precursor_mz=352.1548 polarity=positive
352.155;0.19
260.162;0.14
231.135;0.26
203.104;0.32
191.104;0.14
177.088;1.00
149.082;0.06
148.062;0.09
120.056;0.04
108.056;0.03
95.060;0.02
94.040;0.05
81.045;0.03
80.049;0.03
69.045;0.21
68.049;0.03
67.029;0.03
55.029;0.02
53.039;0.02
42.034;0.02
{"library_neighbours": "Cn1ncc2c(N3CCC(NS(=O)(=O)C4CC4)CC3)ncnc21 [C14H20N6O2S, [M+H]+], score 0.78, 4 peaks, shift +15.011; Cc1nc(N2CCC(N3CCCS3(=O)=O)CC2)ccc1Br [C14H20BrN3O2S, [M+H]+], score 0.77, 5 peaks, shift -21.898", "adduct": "[M+H]+", "neutral_mass": "351.1477", "candidate_formulas": "C13H23ClFN5O3 (+0.5 ppm), C14H21N7O2S (-0.6 ppm), C10H24ClF2N5O4 (-2.7 ppm), C13H25F4NO3S (-4.6 ppm); 25 CHNOPSFCl formulas within 5 ppm", "formula": "C14H21N7O2S", "fragments": "260.162 C12H18N7+; 231.135 C11H15N6+; 203.104 C9H11N6+; 191.104 C8H11N6+; 177.088 C7H9N6+; 149.082 C7H9N4+; 148.062 C6H6N5+; 69.045 C3H5N2+", "rdbe": "8", "smiles": "Cn1c(-c2ccn[nH]2)nnc1N1CCC(N2CCCS2(=O)=O)CC1", "instrument": "Orbitrap ID-X, MSn scans merged into one pseudo-MS2", "collision_energy": "merged NCE 20/40/45/60"}
